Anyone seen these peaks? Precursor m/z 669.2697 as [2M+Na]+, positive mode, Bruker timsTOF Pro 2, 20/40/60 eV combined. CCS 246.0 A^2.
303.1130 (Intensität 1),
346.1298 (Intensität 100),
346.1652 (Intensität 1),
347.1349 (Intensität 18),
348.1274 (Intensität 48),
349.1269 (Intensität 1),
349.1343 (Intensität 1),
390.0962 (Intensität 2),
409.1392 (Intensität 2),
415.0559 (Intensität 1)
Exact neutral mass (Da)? 323.1401
Chemical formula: C16H22ClN3O2
